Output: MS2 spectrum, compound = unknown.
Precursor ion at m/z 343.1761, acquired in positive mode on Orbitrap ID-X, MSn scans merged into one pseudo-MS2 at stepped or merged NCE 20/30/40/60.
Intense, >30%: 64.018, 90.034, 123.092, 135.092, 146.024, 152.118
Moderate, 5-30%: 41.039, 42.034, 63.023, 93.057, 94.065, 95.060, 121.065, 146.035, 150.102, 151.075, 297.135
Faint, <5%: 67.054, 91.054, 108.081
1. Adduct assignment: [M+H]+
2. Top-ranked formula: C18H22N4O3
3. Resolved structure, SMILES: CCOC(=O)c1ccc(NC(=O)N2CCC(c3cnn(C)c3)C2)cc1
